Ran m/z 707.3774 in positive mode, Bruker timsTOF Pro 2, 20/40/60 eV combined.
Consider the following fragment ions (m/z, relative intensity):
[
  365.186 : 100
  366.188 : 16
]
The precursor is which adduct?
[2M+Na]+
Q: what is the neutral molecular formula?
C20H26N2O3
